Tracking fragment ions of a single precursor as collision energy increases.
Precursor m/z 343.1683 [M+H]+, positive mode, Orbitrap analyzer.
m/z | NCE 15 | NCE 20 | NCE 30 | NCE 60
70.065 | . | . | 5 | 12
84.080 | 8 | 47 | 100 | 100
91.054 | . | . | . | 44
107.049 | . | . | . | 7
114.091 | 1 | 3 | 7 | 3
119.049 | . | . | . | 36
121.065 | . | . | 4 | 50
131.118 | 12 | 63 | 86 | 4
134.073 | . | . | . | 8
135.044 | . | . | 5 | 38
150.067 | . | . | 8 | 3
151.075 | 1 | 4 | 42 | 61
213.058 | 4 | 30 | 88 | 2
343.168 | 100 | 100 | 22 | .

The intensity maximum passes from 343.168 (C16H27N2O4S+) at low energy to 84.080 (C5H10N+) at high energy.
FRAGMENTS	213.058 C10H13O3S+; 131.118 C6H15N2O+; 91.054 C7H7+; 84.080 C5H10N+; 70.065 C4H8N+
FORMULA	C16H26N2O4S
SMILES	COc1cc(C(C)NCC2(O)CCN(C)C2)ccc1S(C)(=O)=O
